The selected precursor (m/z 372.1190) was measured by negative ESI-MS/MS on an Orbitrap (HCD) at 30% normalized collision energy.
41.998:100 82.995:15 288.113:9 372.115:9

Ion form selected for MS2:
[M-H]-
Which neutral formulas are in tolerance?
C19H20FN3O2S (+0.7 ppm), C10H21ClFN7O5 (-3.7 ppm), C14H20F5N3OS (+4.2 ppm); 51 CHNOPSFCl formulas within 5 ppm
What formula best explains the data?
C19H20FN3O2S
Main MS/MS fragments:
41.998 CNO-
Telltale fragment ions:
41.998 = cyanate
Annotation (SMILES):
O=C(NC1CC2CC1N(C(=O)NCc1cccc(F)c1)C2)c1cccs1
Which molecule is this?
N-[(3-FLUOROPHENYL)METHYL]-6-(THIOPHENE-2-AMIDO)-2-AZABICYCLO[2.2.1]HEPTANE-2-CARBOXAMIDE
